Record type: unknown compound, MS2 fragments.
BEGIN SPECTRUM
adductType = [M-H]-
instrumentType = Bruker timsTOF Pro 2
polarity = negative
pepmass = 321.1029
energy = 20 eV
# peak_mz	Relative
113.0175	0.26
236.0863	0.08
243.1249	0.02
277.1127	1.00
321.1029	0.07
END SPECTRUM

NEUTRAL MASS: 322.1100
PRECURSOR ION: C14H17N4O3S-
FORMULA: C14H18N4O3S
RDBE: 8
GROUPS: carboxylic acid, amide, pyrazole, thiazole
SMILES: Cc1nn(C)c(C)c1C(C)C(=O)NCc1nc(C(=O)O)cs1
